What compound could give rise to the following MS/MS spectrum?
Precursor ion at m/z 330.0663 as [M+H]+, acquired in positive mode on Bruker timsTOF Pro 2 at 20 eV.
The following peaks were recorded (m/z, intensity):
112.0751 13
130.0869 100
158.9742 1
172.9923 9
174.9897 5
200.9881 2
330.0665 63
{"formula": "C15H17Cl2NO3", "rdbe": "7", "smiles": "O=C(O)C1CCN(C(=O)CCc2ccc(Cl)cc2Cl)CC1", "name": "1-[3-(2,4-dichlorophenyl)propanoyl]piperidine-4-carboxylic acid"}
